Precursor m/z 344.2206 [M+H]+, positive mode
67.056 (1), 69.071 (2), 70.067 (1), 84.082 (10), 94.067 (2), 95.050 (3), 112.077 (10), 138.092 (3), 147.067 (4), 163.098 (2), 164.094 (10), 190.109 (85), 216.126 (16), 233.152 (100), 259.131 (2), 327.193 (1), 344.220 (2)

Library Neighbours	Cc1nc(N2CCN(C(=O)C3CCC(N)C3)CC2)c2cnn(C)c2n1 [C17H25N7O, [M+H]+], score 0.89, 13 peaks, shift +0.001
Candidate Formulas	C14H26FN7O2 (+0.4 ppm), C17H25N7O (+3.7 ppm), C11H30FN7O2S (-9.5 ppm); 22 CHNOPSFCl formulas within 10 ppm
Formula	C17H25N7O
Smiles	Cc1nc(N2CCN(C(=O)C3CCCC3N)CC2)c2cnn(C)c2n1
Instrument	Bruker timsTOF Pro 2
Collision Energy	40 eV
Ccs	179.3
